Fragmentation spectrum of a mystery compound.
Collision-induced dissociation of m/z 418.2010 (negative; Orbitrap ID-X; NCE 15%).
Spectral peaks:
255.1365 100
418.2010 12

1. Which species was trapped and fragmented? [M-H]-
2. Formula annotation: C22H25N7O2
3. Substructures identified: urea, benzene ring, pyridine, piperazine
4. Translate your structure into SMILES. CCOc1ccccc1NC(=O)N1CCN(c2ccc(Nc3cccnc3)nn2)CC1
